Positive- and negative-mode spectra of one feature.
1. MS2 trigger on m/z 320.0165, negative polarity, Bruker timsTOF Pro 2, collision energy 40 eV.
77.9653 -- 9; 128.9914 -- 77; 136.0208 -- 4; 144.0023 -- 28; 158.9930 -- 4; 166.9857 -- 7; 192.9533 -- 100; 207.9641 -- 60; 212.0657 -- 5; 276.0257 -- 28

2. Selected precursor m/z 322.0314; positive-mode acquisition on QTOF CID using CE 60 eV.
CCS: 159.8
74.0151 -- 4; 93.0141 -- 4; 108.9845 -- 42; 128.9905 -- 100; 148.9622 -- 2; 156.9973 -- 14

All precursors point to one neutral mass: 321.0238 from 320.0165 as [M-H]-, 321.0241 from 322.0314 as [M+H]+.
What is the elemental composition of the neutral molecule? C12H13ClFNO4S. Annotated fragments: from the [M+H]+ precursor, 128.9905 C6H3ClF+; 108.9845 C6H2Cl+; 93.0141 C6H2F+; 74.0151 C6H2+. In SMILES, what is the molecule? CC1(C(=O)O)CCN(S(=O)(=O)c2cc(F)ccc2Cl)C1.
